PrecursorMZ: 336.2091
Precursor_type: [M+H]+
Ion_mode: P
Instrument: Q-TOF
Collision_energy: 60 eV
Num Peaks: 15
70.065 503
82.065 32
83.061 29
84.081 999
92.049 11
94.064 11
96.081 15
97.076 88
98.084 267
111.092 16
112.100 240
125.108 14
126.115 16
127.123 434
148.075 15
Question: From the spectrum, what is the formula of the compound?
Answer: C18H26FN3O2
Question: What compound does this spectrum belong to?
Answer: 1-[2-(3-fluorophenyl)morpholin-4-yl]-2-(4-methylpiperazin-1-yl)propan-1-one
Question: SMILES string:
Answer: CC(C(=O)N1CCOC(c2cccc(F)c2)C1)N1CCN(C)CC1
